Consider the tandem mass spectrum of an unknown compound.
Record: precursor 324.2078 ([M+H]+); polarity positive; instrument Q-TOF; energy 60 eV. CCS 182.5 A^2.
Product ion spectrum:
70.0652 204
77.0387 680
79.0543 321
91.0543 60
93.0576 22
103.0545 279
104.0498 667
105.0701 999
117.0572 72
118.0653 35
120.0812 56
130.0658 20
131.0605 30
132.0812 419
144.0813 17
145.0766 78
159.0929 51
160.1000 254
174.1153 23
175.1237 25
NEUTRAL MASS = 323.1998
PRECURSOR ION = C20H26N3O+
FRAGMENTS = 160.1000 C10H12N2+, 132.0812 C9H10N+, 105.0701 C8H9+, 104.0498 C7H6N+, 103.0545 C8H7+, 79.0543 C6H7+, 77.0387 C6H5+, 70.0652 C4H8N+
DIAGNOSTIC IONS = 91.0543 = benzyl/tropylium, 77.0387 = phenyl
FORMULA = C20H25N3O
RDBE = 10
GROUPS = amide; tertiary amine; aniline nitrogen; benzene ring; piperazine
SMILES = CC(NC(=O)CN1CCN(c2ccccc2)CC1)c1ccccc1
